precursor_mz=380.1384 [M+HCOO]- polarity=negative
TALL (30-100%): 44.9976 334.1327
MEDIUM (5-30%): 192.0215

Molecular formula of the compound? C17H22ClN3O2. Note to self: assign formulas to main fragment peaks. 334.1327 C17H21ClN3O2-; 192.0215 C10H7ClNO-. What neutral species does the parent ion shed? CH2O2 (formic acid from the adduct) to 334.1327. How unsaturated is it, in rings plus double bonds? 8. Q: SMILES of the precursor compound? CC1CCCN(C(=O)NC2CC(=O)N(c3ccc(Cl)cc3)C2)C1. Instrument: Orbitrap ID-X. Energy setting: 20% (normalized).
